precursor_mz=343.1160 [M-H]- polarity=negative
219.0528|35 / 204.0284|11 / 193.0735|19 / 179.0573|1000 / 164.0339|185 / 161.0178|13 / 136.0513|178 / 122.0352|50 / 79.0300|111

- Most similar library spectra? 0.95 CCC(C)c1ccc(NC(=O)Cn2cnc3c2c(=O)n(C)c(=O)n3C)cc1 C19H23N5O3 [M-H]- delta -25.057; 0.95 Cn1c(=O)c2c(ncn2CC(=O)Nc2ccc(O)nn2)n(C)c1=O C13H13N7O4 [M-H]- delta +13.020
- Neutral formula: C15H16N6O4
- Structure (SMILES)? COc1cccc(NC(=O)Cn2cnc3c2c(=O)n(C)c(=O)n3C)n1
- MS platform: Bruker timsTOF Pro 2
- Which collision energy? 40 eV
- Collision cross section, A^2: 194.8
